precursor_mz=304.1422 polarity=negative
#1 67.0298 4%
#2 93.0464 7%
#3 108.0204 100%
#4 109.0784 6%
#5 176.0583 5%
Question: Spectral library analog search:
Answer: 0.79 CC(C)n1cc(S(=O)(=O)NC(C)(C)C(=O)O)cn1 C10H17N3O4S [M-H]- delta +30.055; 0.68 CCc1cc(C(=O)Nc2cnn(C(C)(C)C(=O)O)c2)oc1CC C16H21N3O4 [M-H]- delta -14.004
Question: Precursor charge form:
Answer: [M-H]-
Question: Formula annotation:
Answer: C14H19N5O3
Question: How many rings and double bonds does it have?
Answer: 8
Question: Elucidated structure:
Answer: C(C)(C)(C(=O)O)n1ccc(NC(=O)c2ccn(C(C)C)n2)n1
Question: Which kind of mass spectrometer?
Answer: Bruker timsTOF Pro 2
Question: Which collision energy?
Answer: 60 eV
Question: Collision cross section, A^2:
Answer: 188.1
